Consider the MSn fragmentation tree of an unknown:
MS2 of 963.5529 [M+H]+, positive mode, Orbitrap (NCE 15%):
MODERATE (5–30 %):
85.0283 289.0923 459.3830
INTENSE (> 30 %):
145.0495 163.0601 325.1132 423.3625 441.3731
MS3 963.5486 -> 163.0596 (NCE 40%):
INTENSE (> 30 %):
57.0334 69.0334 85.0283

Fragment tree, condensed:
C48H83O19+ -(C42H72O14)-> C6H11O5+
{"formula": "C48H82O19", "class": "Lipids and lipid-like molecules > Steroids and steroid derivatives", "name": "Mogroside III A1", "smiles": "C1CC2C(=CCC3C2(C)C(O)CC2(C)C(C(C)CCC(OC4OC(COC5OC(CO)C(O)C(O)C5O)C(O)C(O)C4OC4OC(CO)C(O)C(O)C4O)C(C)(C)O)CCC32C)C(C)(C)C1O"}
